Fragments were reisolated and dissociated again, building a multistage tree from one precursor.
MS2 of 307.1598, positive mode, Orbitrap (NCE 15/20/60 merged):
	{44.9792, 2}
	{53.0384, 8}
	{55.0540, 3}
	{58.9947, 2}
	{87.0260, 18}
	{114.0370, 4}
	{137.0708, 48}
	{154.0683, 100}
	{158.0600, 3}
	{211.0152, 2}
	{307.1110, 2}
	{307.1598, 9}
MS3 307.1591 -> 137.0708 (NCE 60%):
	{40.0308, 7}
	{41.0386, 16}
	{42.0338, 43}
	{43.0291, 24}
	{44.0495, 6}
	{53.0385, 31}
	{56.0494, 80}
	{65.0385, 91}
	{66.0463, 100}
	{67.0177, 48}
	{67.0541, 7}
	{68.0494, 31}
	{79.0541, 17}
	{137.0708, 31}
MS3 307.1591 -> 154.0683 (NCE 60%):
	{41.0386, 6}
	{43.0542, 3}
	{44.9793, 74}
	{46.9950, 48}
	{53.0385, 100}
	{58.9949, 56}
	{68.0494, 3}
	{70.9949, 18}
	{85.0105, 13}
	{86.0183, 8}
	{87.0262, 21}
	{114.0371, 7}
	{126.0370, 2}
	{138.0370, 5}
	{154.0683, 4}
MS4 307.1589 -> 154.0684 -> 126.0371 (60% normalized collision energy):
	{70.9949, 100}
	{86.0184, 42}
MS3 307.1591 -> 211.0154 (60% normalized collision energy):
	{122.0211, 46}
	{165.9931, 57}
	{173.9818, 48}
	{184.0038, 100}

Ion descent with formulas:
C15H23N4OS+ -(C8H14N2S)-> C7H9N2O+
C15H23N4OS+ -(C7H11N3O)-> C8H12NS+ -(C2H4)-> C6H8NS+
Adduct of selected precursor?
[M+H]+
Formula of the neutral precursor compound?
C15H22N4OS
Annotation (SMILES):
Cc1nc(C(C)(C)NC(=O)c2c(C)nn(C)c2C)sc1C
